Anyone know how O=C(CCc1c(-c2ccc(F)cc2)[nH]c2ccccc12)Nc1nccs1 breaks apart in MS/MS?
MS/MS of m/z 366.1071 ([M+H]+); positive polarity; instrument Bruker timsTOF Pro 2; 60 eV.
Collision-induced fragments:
tall (>30%): 101.017 / 177.070 [C14H9+] / 196.069 / 197.077 / 204.082 / 222.072 [C15H9FN+] / 223.080 [C15H10FN+] / 224.088 [C15H11FN+] | medium (5-30%): 146.041 / 176.063
CCS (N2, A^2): 180.4
